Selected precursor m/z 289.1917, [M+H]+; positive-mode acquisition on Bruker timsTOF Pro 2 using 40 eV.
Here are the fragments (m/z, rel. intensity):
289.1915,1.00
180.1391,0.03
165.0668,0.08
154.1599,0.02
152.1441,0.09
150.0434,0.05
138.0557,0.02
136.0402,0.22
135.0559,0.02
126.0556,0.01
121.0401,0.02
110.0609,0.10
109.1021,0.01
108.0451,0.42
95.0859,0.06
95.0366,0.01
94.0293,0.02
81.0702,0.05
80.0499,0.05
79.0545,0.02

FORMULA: C17H24N2O2
SMILES: Cn1c(C(=O)N2CCC(CC3CCCC3)C2)cccc1=O
